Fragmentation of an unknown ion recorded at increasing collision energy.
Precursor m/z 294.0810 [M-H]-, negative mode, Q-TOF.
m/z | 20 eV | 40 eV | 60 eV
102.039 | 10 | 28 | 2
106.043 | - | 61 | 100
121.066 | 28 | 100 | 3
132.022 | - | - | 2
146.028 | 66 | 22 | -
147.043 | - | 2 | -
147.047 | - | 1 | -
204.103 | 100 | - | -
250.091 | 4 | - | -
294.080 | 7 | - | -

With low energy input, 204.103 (C12H14NO2-) is the prominent product ion; with high energy input, 106.043 (C7H6O-) is.
- Give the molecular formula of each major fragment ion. 204.103 C12H14NO2-, 146.028 C5H8NO2S-, 121.066 C8H9O-, 106.043 C7H6O-, 102.039 C4H8NS-
- Formula: C14H17NO4S
- Can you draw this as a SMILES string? COc1cccc(CC(=O)NC2(C(=O)O)CCSC2)c1
